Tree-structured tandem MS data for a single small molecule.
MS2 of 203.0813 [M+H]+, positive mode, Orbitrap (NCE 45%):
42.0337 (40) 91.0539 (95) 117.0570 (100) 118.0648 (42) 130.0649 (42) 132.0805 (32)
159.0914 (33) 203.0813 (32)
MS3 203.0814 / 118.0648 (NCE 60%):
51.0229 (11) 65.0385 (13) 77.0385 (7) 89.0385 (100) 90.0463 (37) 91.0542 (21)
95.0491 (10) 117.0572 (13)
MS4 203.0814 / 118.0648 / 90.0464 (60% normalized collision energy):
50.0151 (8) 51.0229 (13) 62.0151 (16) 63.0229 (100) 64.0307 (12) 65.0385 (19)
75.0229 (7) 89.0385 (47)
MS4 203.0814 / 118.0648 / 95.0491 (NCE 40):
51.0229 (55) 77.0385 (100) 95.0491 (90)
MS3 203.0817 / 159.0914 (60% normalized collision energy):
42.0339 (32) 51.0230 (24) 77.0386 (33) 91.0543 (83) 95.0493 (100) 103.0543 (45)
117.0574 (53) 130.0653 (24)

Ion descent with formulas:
C11H11N2O2+, minus CO2 gives C10H11N2+
{"formula": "C11H10N2O2", "smiles": "Cn1cc(-c2cccc(C(=O)O)c2)cn1"}
